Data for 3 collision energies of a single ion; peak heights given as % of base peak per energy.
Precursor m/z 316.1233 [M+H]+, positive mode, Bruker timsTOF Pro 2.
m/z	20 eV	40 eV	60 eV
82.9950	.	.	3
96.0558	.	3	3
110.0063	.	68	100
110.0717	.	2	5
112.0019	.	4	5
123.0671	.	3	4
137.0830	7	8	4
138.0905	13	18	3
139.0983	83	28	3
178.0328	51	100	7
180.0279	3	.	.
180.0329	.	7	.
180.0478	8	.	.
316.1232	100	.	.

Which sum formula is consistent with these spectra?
C15H17N5OS
Best-matching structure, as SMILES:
Cc1oc(-c2ccsc2)nc1CN1CCn2c(C)nnc2C1
